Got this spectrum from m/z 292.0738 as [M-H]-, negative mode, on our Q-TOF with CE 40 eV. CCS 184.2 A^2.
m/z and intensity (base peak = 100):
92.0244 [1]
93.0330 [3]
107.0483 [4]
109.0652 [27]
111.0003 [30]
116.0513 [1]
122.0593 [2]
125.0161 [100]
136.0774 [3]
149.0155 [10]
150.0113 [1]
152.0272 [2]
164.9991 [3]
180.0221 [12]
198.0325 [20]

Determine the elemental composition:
C15H16ClNO3
What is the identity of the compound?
2-{N-[(4-chlorophenyl)methyl]-1-(cyclopent-3-en-1-yl)formamido}acetic acid
Suggested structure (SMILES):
O=C(O)CN(Cc1ccc(Cl)cc1)C(=O)C1CC=CC1
